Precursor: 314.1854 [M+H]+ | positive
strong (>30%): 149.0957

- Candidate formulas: C18H23N3O2 (-2.9 ppm), C11H28FN5S2 (+3.5 ppm), C11H28N3O5P (+4.7 ppm); 13 CHNOPSFCl formulas within 5 ppm
- Deduce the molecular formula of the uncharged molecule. C18H23N3O2
- What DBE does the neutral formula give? 9
- Present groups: amide; methoxy; benzene ring; pyrazole
- Predicted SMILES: COc1c(C)cc(CN(C)C(=O)c2n[nH]c3c2CCC3)cc1C
- Which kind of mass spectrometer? Orbitrap ID-X
- Collision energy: NCE 15%
